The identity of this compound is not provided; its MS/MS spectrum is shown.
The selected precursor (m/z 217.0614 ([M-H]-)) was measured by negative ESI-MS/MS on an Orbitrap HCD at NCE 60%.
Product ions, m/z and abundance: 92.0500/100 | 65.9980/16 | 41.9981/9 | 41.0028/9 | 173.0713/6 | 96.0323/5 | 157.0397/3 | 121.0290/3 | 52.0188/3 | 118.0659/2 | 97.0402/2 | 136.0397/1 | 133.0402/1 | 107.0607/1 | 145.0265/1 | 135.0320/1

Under [M-H]-, neutral M equals 217.0614 + 1.0073 = 218.0687 Da.
5 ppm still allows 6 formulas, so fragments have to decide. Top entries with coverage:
C9H12F2N2S -1.1 ppm, 65%
C7H14F3O2P +1.5 ppm, 11%
C6H11ClN6O +1.8 ppm, 92%
C11H10N2O3 -2.1 ppm, 99%
C6H10F4N2O2 +3.8 ppm, 11%
m/z 173.0713 cannot arise from C6H11ClN6O, but from C11H10N2O3 it is readily C10H9N2O-.
Preferred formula C11H10N2O3 -- -2.1 ppm, RDBE 8, strongest fragment support.
Candidate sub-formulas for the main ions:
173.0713 C10H9N2O-, loss of carbon dioxide (CO2)
157.0397 C9H5N2O-, loss of C2H4O2
96.0323 C4H4N2O-, loss of C7H5O2
92.0500 C6H6N-, loss of C5H3NO3
65.9980 C3NO-, loss of C8H9NO2
41.9981 CNO-, loss of C10H9NO2; cyanate
41.0028 C2HO-, loss of C9H8N2O2
Solution: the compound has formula C11H10N2O3 and SMILES CC1=NN(c2ccc(C(=O)O)cc2)C(=O)C1.
